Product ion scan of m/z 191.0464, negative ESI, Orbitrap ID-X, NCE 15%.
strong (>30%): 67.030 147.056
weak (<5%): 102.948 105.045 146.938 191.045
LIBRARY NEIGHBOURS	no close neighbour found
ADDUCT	[M-H]-
NEUTRAL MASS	192.0535
CANDIDATE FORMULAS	C9H8N2O3 (+1.0 ppm), C7H10F2N2S (+2.1 ppm), C6H9FN2O4 (-5.0 ppm)
FORMULA	C9H8N2O3
RDBE	7
SMILES	O=C(O)c1ccc(Cn2cccn2)o1
